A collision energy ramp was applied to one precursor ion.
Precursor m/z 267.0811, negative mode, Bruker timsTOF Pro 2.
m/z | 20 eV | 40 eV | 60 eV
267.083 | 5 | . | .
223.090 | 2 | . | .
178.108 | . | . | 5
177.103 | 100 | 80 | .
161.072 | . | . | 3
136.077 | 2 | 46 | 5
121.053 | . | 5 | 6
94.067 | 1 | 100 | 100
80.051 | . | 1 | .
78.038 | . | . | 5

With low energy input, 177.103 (C10H13N2O-) is the prominent product ion; with high energy input, 94.067 (C6H8N-) is.
Ionized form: [M-H]-. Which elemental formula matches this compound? C12H16N2O3S. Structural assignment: Cc1ccc(C(=O)NC2(C(=O)O)CCSC2)n1C. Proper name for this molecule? 3-(1,5-dimethyl-1H-pyrrole-2-amido)thiolane-3-carboxylic acid.
